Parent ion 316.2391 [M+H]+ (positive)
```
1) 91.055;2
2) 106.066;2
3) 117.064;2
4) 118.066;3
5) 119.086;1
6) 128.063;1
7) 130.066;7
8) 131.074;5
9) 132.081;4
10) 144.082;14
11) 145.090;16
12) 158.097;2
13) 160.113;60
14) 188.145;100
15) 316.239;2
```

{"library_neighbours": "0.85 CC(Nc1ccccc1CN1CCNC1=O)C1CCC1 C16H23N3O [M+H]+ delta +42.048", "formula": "C19H29N3O", "fragments": "188.145 C13H18N+; 160.113 C11H14N+; 145.090 C10H11N+; 144.082 C10H10N+; 132.081 C9H10N+; 131.074 C9H9N+; 130.066 C9H8N+", "diagnostic_ions": "91.055 = benzyl/tropylium", "groups": "amide; tertiary amine; aniline nitrogen; benzene ring; piperidine", "smiles": "NC(=O)C1CCCN(Cc2ccccc2NC(C)C2CCC2)C1", "instrument": "Bruker timsTOF Pro 2", "collision_energy": "stepped 20/40/60 eV"}
